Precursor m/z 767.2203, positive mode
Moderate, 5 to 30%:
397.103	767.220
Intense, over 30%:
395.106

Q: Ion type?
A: [2M+Na]+
Q: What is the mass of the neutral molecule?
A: 372.1153
Q: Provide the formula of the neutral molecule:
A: C19H18ClFN4O
Q: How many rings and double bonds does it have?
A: 12
Q: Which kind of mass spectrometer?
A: Bruker timsTOF Pro 2
Q: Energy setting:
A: stepped 20/40/60 eV
Q: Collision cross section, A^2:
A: 263.2
